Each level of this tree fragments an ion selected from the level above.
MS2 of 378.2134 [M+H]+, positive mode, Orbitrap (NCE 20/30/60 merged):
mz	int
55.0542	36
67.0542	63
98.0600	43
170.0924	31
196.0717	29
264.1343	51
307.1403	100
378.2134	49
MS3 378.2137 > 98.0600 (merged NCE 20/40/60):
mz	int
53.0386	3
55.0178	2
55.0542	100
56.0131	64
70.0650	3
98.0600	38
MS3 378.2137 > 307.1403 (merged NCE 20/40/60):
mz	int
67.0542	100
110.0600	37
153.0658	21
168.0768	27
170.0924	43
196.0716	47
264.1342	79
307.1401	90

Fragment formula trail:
C18H28N5O4+ -(C13H20N4O3)-> C5H8NO+
C18H28N5O4+ -(C4H9N)-> C14H19N4O4+
FORMULA	C18H27N5O4
SMILES	O=C(C1CCN(C(=O)N2CCCC2)CC1)N1CCC(c2n[nH]c(=O)o2)CC1
